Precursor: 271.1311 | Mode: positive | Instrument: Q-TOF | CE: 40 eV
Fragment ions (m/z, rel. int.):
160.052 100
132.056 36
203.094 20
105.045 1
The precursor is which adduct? [M+H]+
Neutral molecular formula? C13H14N6O
Structure, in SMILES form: Cn1cnc2cc(C(=O)NCCn3ccnc3)cnc21
Proposed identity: N-[2-(1H-imidazol-1-yl)ethyl]-3-methyl-3H-imidazo[4,5-b]pyridine-6-carboxamide
